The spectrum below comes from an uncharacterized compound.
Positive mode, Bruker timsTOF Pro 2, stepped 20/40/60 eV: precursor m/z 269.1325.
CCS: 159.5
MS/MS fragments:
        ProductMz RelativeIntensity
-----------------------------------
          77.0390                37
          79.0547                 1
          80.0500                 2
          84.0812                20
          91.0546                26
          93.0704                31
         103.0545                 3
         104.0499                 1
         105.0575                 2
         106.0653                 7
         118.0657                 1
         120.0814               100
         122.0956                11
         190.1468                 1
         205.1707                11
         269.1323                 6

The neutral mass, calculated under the [M+H]+ assumption, is 269.1325 - 1.0073 = 268.1252 Da.
Formula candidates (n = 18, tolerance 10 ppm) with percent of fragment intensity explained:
C21H16 +0.1 ppm, 39%
C11H14F2N6 +1.6 ppm, 91%
C13H20N2O2S +2.5 ppm, 95%
C18H17FO -4.2 ppm, 39%
Result: C13H20N2O2S explains the most MS/MS signal at +2.5 ppm, RDBE 5.
Product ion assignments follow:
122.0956 C8H12N+, loss of C5H9NO2S
120.0814 C8H10N+, loss of C5H11NO2S
106.0653 C7H8N+, loss of C6H13NO2S
93.0704 C7H9+, loss of C6H12N2O2S
91.0546 C7H7+, loss of C6H14N2O2S
84.0812 C5H10N+, loss of C8H11NO2S; tetrahydropyridinium (piperidine type)
77.0390 C6H5+, loss of C7H16N2O2S; phenyl
Fragment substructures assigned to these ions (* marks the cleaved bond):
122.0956 *Nc1cc(C)cc(C)c1
120.0814 *Nc1cc(C)cc(C)c1
84.0812 *N1CCCCC1
The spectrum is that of N-(3,5-dimethylphenyl)piperidine-1-sulfonamide, C13H20N2O2S, SMILES c1(NS(=O)(=O)N2CCCCC2)cc(C)cc(C)c1.
